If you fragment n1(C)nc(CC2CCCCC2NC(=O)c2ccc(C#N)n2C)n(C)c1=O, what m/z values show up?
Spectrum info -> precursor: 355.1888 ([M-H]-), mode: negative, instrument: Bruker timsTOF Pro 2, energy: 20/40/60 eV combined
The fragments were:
m/z|int
355.1893|1.00
105.0463|0.92
89.0151|0.24
90.0228|0.21
249.1363|0.20
103.0306|0.06
CCS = 191.0
